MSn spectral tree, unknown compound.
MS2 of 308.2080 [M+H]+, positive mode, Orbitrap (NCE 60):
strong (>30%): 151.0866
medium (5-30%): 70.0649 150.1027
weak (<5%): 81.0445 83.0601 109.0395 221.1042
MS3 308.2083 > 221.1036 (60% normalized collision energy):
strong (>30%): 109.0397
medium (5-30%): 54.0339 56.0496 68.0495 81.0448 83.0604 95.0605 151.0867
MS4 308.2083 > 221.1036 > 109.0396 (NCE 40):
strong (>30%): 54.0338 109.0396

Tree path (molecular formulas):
C15H26N5O2+ -(C5H13N)-> C10H13N4O2+ -(C5H8N2O)-> C5H5N2O+
formula: C15H25N5O2
smiles: CCNC(=O)N1CCC(NC(=O)c2cc(C(C)C)nn2C)C1
